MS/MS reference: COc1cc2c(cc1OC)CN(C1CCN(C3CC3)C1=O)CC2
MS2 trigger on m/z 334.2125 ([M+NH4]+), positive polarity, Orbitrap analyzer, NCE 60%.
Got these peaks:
x: [235.1445, 193.1336, 168.1020, 151.0990, 150.0912, 138.0910, 136.0753, 126.0911, 120.0805, 95.0488, 93.0696, 91.0539]
rel_int: [127, 292, 654, 198, 339, 51, 115, 77, 999, 48, 253, 61]
ion: ["C13H19N2O2+", null, null, "C9H13NO+", "C9H12NO+", "C8H12NO+", "C8H10NO+", "C7H12NO+", "C8H10N+", "C6H7O+", "C7H9+", "C7H7+"]
